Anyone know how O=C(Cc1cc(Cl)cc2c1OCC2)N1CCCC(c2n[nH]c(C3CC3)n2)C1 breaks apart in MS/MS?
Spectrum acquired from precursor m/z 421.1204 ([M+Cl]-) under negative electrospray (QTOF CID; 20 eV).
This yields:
191.131 23
385.144 100 C20H22ClN4O2-
386.152 6 C20H23ClN4O2-
CCS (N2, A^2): 285.8
